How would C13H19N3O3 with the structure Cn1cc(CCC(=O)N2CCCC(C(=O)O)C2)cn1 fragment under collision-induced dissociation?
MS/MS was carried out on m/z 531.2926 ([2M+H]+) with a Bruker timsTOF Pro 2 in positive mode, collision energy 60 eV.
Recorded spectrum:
130.087 [999] [C6H12NO2+]
137.072 [883] [C7H9N2O+]
266.148 [741] [C13H20N3O3+]
140.072 [300] [C7H10NO2+]
248.140 [287] [C13H18N3O2+]
220.144 [259] [C12H18N3O+]
